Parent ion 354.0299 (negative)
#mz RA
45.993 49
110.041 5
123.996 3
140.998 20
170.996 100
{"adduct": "[M+HCOO]-", "candidate_formulas": "C13H9ClFN3O3 (+0.2 ppm), C7H12F4N3O2PS (-2.3 ppm), C9H7F4N5OS (+3.1 ppm); 35 CHNOPSFCl formulas within 5 ppm", "formula": "C13H9ClFN3O3", "fragments": "170.996 C6H4ClN2O2-; 123.996 C6H3ClN-; 110.041 C6H5FN-; 45.993 NO2-", "smiles": "C(=O)(Nc1ccc(F)cc1)Nc1ccc(Cl)c([N+](=O)[O-])c1", "name": "DTHIB", "instrument": "Orbitrap ID-X", "collision_energy": "60% (normalized)"}
